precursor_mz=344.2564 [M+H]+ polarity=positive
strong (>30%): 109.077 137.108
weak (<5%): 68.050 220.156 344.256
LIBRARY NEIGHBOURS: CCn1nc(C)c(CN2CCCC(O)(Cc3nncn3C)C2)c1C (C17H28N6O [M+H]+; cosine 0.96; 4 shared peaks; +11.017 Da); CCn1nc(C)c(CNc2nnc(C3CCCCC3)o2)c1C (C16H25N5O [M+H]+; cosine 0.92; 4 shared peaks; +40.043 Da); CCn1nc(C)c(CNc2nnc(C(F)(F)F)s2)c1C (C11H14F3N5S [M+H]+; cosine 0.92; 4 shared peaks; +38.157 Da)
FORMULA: C18H29N7
FRAGMENTS: 137.108 C8H13N2+, 109.077 C6H9N2+
GROUPS: secondary amine; pyrrolidine; pyrazole; pyrimidine
SMILES: CCn1nc(C)c(CNCC2CCCN2c2cc(NC)ncn2)c1C
INSTRUMENT: Bruker timsTOF Pro 2
COLLISION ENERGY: stepped 20/40/60 eV
CCS: 186.7
